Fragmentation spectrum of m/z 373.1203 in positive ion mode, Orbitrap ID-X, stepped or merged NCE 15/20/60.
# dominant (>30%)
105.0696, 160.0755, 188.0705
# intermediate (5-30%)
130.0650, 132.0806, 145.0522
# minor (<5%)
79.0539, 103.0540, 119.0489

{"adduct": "[M+H]+", "candidate_formulas": "C14H20F4N2O3S (-0.1 ppm), C17H19F3N2O2S (+2.9 ppm), C19H20N2O4S (-3.6 ppm), C16H30Cl2OS2 (+4.1 ppm); 63 CHNOPSFCl formulas within 5 ppm", "formula": "C19H20N2O4S", "rdbe": "11", "groups": "amide, lactam, sulfonamide, benzene ring", "smiles": "Cc1ccccc1CS(=O)(=O)NC(=O)CN1CCc2ccccc2C1=O"}
